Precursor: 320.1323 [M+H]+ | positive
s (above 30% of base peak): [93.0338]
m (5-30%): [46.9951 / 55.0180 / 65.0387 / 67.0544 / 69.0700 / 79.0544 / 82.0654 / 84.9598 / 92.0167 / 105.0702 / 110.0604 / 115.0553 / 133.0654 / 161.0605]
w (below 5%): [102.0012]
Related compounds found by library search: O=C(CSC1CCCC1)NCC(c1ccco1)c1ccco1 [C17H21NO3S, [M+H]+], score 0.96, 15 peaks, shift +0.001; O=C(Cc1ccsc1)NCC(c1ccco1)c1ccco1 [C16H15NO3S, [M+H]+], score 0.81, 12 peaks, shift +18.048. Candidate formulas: C8H23FN5O3PS (+2.2 ppm), C17H21NO3S (+2.5 ppm), C15H23F2NS2 (+3.2 ppm), C13H20F2N3O2P (-3.4 ppm), C11H23F2NO5S (-4.6 ppm); 16 CHNOPSFCl formulas within 5 ppm. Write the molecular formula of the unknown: C17H21NO3S. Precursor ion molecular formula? C17H22NO3S+. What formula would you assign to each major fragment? 161.0605 C10H9O2+, 110.0604 C6H8NO+, 82.0654 C5H8N+, 79.0544 C6H7+, 69.0700 C5H9+, 67.0544 C5H7+, 65.0387 C5H5+. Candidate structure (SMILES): CC(O)c1ccc(C2(CNC(=O)c3ccco3)CCCC2)s1. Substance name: N-((1-(5-(1-hydroxyethyl)thiophen-2-yl)cyclopentyl)methyl)furan-2-carboxamide. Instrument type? Orbitrap ID-X. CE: NCE 60%.
